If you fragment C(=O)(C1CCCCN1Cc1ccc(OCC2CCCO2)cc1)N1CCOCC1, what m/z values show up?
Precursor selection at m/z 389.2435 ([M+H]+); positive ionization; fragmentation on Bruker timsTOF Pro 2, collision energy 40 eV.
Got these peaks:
Intense: 85.0650 [C5H9O+]; 107.0494 [C7H7O+]. Moderate: 191.1070 [C12H15O2+]; 67.0546 [C5H7+].
Collision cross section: 200.5
